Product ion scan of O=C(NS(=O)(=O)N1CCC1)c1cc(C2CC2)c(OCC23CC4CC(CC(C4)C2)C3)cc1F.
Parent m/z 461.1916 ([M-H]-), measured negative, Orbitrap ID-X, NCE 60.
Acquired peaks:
41.998:153[CNO-] 77.965:156[NO2S-] 115.055:70[C9H7-] 135.023:101[C3H7N2O2S-] 149.041:117[C9H6FO-] 150.049:72[C9H7FO-] 176.051:999[C10H7FNO-] 190.031:105[C10H5FNO2-] 192.046:255[C10H7FNO2-] 193.054:74 279.175:130 297.035:330 299.181:107 311.051:119[C13H12FN2O4S-] 312.059:106[C13H13FN2O4S-] 461.193:187[C24H30FN2O4S-]
